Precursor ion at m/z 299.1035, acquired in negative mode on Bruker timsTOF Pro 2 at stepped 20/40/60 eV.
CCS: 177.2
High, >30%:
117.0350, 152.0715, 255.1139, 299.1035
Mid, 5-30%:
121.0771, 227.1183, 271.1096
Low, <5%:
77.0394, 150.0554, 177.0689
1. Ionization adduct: [M-H]-
2. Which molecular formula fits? C16H16N2O4
3. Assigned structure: O=C(O)C1CCCCN1C(=O)c1coc(-c2ccccc2)n1
